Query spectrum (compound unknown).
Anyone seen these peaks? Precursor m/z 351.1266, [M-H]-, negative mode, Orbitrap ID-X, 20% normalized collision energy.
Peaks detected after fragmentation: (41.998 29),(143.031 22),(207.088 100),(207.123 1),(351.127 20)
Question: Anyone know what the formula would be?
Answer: C16H18F2N4O3
Question: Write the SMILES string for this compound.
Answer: O=C(NCC1CCC(c2n[nH]c(C)n2)O1)c1c(F)ccc(OC)c1F
